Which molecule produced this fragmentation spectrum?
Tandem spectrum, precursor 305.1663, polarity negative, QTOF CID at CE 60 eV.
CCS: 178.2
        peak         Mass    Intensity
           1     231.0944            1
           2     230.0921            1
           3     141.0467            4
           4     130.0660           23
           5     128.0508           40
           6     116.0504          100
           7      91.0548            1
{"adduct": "[M-H]-", "precursor_ion": "C20H21N2O-", "fragments": "130.0660 C9H8N-; 128.0508 C9H6N-; 116.0504 C8H6N-", "formula": "C20H22N2O", "rdbe": "11", "groups": "amide; benzene ring; indole", "smiles": "CCC(NC(=O)Cc1c[nH]c2ccccc12)c1ccc(C)cc1"}
